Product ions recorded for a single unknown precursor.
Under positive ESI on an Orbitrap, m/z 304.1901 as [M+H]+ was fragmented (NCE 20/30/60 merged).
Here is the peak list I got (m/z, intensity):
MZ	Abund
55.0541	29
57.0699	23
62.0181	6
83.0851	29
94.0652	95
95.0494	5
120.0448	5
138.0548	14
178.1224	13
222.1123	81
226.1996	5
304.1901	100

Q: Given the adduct [M+H]+, what is the neutral mass? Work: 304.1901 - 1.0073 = 303.1828 Da.
Within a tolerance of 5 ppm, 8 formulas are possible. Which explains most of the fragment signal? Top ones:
C16H27F2NS -1.3 ppm, 86%
C18H25NO3 -2.0 ppm, 95%
C11H25N7OS -4.3 ppm, 92%
Going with C18H25NO3 here - most fragments fit it, -2.0 ppm off, RDBE 7.
The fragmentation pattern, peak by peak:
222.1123 C12H16NO3+, loss of C6H10
178.1224 C11H16NO+, loss of C7H10O2
138.0548 C7H8NO2+, loss of C11H18O
120.0448 C7H6NO+, loss of C11H20O2
95.0494 C6H7O+, loss of C12H19NO2
94.0652 C6H8N+, loss of C12H18O3
83.0851 C6H11+, loss of C12H15NO3
57.0699 C4H9+, loss of C14H17NO3; butyl cation
55.0541 C4H7+, loss of C14H19NO3
Give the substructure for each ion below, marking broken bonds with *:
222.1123 *OC(=O)c1ccc(NC(=O)CCCC)cc1
178.1224 *c1ccc(NC(=O)CCCC)cc1
138.0548 *Nc1ccc(C(=O)O*)cc1
94.0652 *Nc1ccc(*)cc1
Conclusion: cyclohexyl 4-(pentanoylamino)benzoate, C18H25NO3, CCCCC(=O)Nc1ccc(C(=O)OC2CCCCC2)cc1.
